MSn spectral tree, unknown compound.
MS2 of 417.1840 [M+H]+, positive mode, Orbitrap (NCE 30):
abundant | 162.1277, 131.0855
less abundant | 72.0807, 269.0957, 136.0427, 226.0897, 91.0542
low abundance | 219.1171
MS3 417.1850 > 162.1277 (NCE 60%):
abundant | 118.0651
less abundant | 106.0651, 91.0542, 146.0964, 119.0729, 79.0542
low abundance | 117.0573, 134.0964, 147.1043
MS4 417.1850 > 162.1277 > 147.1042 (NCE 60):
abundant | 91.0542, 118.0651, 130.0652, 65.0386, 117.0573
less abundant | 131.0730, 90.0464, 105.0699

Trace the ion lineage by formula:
C22H29N2O4S+ -(C11H13NO4S)-> C11H16N+ -(CH3)-> C10H13N+
{"formula": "C22H28N2O4S", "smiles": "CCN(CC)S(=O)(=O)c1ccc(CNC(=O)C2(O)CCc3ccccc3C2)cc1"}
